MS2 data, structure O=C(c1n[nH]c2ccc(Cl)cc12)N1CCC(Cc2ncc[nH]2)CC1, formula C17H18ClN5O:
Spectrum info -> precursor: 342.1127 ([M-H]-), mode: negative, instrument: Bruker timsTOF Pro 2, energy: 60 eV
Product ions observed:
Major, 30-100%: [151.007 [C7H4ClN2-],164.119 [C9H14N3-]]
Moderate, 5-30%: [80.037 [C4H4N2-],115.030 [C7H3N2-],121.993,149.988,162.103 [C9H12N3-]]
Minor, 0-5%: [171.043]
Collision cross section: 179.0
